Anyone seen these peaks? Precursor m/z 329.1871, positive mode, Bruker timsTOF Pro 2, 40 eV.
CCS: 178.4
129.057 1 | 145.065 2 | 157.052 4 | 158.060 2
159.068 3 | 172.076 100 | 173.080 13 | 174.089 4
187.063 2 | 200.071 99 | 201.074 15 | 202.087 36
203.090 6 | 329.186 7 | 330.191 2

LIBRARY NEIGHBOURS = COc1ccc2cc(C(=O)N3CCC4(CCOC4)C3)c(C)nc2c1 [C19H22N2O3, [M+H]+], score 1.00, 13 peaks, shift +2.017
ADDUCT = [M+H]+
CANDIDATE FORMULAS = C14H27F3N2OS (+0.6 ppm), C19H24N2O3 (+3.4 ppm), C12H21FN8O2 (+8.1 ppm), C19H27ClF2 (+8.8 ppm), C24H24O (-8.8 ppm); 37 CHNOPSFCl formulas within 10 ppm
FORMULA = C19H24N2O3
GROUPS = amide, methoxy, benzene ring, pyridine
SMILES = CCN(CC1CCOC1)C(=O)c1cc2ccc(OC)cc2nc1C
